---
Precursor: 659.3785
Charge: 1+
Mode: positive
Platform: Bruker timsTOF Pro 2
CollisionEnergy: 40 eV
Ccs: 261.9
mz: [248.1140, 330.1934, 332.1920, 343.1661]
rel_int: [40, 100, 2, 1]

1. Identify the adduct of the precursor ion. [2M+H]+
2. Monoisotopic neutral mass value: 329.1852
3. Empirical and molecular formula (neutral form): C17H23N5O2
4. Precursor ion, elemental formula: C34H47N10O4+
5. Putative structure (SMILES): CCn1cnnc1CNC(=O)c1ccnc(OC2CCCCC2)c1
